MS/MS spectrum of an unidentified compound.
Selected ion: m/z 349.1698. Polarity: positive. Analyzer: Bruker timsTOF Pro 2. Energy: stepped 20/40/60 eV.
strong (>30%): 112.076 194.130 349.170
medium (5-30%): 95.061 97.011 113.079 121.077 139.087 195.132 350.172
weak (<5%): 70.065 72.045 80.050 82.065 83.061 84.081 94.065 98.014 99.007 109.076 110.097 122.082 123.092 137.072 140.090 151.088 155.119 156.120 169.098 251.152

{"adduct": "[M+H]+", "formula": "C17H24N4O2S", "smiles": "O=C(CN1CCOC(Cn2cc(C)cn2)C1)N(C)Cc1ccsc1", "name": "N-methyl-2-{2-[(4-methyl-1H-pyrazol-1-yl)methyl]morpholin-4-yl}-N-[(thiophen-3-yl)methyl]acetamide"}
